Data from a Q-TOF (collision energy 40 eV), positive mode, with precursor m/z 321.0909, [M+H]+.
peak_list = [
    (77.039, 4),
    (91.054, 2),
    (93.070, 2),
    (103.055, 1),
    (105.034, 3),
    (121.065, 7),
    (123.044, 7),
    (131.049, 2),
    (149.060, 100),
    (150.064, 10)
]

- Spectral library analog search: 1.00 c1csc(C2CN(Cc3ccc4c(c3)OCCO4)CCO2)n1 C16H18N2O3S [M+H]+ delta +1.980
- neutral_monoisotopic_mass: 320.0831
- Formulas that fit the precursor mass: C7H18ClFN6O3S (+0.8 ppm), C15H16N2O4S (+1.7 ppm), C12H20ClF3O2S (+3.6 ppm), C14H19F2O2PS (+7.7 ppm), C19H8N6 (+8.1 ppm); 78 CHNOPSFCl formulas within 10 ppm
- Best-fit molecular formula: C15H16N2O4S
- Characteristic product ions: 77.039 = phenyl
- Structure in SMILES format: c1cc(NCc2ccc3c(c2)OCCO3)cnc1S(C)(=O)=O
